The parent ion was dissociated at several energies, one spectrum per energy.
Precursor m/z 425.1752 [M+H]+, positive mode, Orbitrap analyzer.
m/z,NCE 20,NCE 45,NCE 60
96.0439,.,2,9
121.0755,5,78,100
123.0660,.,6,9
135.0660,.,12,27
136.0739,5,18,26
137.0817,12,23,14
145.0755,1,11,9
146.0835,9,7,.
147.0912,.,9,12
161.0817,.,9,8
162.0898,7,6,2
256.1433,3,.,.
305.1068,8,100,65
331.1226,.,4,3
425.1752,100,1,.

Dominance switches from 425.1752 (C21H25N6O2S+) to 121.0755 (C7H9N2+) across the collision energy range.
FORMULA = C21H24N6O2S
SMILES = CCc1ccc(S(=O)(=O)c2cnc(N3CCN(c4ccccn4)CC3)nc2N)cc1
NAME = 5-(4-ETHYLBENZENESULFONYL)-2-[4-(PYRIDIN-2-YL)PIPERAZIN-1-YL]PYRIMIDIN-4-AMINE
